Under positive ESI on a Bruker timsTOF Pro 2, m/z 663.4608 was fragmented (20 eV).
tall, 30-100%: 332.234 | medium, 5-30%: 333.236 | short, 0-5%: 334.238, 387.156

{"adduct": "[2M+H]+", "neutral_mass": "331.2260", "formula": "C19H29N3O2", "fragments": "332.234 C19H30N3O2+"}
